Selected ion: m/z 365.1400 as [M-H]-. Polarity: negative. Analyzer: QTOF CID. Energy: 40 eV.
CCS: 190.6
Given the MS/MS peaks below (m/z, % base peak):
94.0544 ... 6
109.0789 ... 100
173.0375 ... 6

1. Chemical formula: C15H22N6O3S
2. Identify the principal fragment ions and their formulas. 173.0375 C6H9N2O2S-, 94.0544 C5H6N2-
3. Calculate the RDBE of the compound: 8
4. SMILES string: CC(C)c1nc(S(=O)(=O)NC2CCCN(c3ccnn3C)C2=O)c[nH]1
